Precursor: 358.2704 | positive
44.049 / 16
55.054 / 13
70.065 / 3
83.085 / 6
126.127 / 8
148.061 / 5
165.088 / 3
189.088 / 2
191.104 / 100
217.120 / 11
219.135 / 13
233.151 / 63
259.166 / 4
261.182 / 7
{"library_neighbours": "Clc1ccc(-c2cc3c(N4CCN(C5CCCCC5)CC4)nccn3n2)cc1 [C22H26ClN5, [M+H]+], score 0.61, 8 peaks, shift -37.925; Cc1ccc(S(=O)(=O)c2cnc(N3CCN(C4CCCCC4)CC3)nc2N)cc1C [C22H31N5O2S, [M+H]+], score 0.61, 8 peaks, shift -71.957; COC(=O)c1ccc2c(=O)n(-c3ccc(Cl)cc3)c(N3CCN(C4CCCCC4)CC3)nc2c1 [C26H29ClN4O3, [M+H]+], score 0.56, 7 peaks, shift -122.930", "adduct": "[M+H]+", "candidate_formulas": "C18H35N3O4 (+1.0 ppm), C19H31N7 (-2.7 ppm), C21H34F3N (-3.4 ppm), C19H36FN3S (+4.8 ppm)", "formula": "C19H31N7", "smiles": "CC(C)Nc1nc(N2CCN(C3CCCCC3)CC2)nc2c1cnn2C", "name": "6-(4-CYCLOHEXYLPIPERAZIN-1-YL)-1-METHYL-N-(PROPAN-2-YL)-1H-PYRAZOLO[3,4-D]PYRIMIDIN-4-AMINE", "instrument": "Orbitrap ID-X", "collision_energy": "NCE 60"}
